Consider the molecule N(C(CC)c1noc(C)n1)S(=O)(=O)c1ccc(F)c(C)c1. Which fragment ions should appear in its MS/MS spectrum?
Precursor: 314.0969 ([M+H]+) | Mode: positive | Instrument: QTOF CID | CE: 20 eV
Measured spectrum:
109.046 14 C7H6F+
125.071 3 C6H9N2O+
137.052 3
173.007 98 C7H6FO2S+
230.065 100 C10H13FNO2S+
